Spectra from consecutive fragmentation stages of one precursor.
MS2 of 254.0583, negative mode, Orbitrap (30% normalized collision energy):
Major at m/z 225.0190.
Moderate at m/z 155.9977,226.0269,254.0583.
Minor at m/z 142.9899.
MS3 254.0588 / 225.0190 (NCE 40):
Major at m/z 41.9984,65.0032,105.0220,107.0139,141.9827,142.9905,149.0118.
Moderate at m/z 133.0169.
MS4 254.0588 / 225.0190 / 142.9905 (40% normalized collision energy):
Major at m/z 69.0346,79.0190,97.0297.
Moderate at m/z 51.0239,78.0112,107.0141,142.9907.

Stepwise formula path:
C12H13ClNO3-, minus C2H5 gives C10H8ClNO3-, minus C4H4NO gives C6H4ClO2-
Question: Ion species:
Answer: [M-H]-
Question: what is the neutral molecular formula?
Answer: C12H14ClNO3
Question: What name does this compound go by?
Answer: 3-chloro-N-cyclopropyl-5-ethoxy-4-hydroxybenzamide
Question: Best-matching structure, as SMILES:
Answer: CCOc1cc(C(=O)NC2CC2)cc(Cl)c1O
